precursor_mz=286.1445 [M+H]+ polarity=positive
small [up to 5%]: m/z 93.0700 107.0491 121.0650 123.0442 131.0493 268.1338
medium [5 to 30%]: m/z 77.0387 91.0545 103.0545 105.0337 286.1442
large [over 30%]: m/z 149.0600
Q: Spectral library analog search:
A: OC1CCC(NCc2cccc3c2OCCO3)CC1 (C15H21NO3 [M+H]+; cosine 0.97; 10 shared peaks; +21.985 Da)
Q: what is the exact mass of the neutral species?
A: 285.1365
Q: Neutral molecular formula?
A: C17H19NO3
Q: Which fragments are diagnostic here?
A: 91.0545 = benzyl/tropylium, 77.0387 = phenyl
Q: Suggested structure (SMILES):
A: OCc1ccccc1CNCc1cccc2c1OCCO2
Q: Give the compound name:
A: [2-({[(2,3-dihydro-1,4-benzodioxin-5-yl)methyl]amino}methyl)phenyl]methanol
Q: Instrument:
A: Bruker timsTOF Pro 2
Q: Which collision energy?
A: 20/40/60 eV combined
Q: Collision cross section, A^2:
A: 165.6
